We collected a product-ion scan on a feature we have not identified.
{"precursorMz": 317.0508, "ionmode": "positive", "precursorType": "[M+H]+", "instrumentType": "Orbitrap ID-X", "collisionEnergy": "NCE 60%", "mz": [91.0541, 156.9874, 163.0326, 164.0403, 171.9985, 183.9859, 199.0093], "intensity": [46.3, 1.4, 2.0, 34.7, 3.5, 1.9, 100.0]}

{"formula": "C16H13ClN2OS", "smiles": "Cc1cc2sc(NC(=O)Cc3ccccc3)nc2cc1Cl"}
